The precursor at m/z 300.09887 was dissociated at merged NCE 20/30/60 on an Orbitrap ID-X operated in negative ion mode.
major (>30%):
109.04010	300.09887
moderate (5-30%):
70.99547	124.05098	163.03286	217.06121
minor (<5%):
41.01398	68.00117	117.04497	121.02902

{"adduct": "[M-H]-", "neutral_mass": "301.1063", "formula": "C15H15N3O4", "precursor_ion": "C15H14N3O4-", "fragments": "217.06121 C11H9N2O3-, 124.05098 C5H6N3O-, 41.01398 CHN2-", "rdbe": "10", "smiles": "O=C(Nc1nnc(Cc2ccc3c(c2)OCCO3)o1)C1CC1"}
